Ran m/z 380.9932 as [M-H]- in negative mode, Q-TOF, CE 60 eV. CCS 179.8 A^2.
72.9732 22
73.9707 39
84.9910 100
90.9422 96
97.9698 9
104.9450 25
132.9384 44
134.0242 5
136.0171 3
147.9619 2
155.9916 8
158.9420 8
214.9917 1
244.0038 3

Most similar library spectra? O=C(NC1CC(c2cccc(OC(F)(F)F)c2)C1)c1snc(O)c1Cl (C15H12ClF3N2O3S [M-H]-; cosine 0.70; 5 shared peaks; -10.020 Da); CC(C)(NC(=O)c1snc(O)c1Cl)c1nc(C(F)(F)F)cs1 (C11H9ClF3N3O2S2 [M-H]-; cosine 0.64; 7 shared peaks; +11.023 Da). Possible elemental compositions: C13H10ClF3N2O4S (+0.7 ppm), C17H2ClF3N6 (+6.1 ppm), C13H7ClF4N2O5 (+6.6 ppm); 209 CHNOPSFCl formulas within 10 ppm. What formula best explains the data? C13H10ClF3N2O4S. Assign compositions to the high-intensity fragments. 158.9420 C4ClN2OS-; 104.9450 C2ClNS-; 97.9698 C3NOS-; 84.9910 CF3O-. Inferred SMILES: COc1cccc(OC(F)(F)F)c1CNC(=O)c1snc(O)c1Cl. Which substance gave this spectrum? 4-chloro-3-hydroxy-N-{[2-methoxy-6-(trifluoromethoxy)phenyl]methyl}-1,2-thiazole-5-carboxamide.
